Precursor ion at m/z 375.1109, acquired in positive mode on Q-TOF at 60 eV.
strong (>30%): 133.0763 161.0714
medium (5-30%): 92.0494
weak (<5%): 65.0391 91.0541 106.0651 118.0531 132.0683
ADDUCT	[M+H]+
FORMULA	C17H18N4O4S
SMILES	Cn1c(=O)n(CC(=O)Nc2ccc(CS(N)(=O)=O)cc2)c2ccccc21
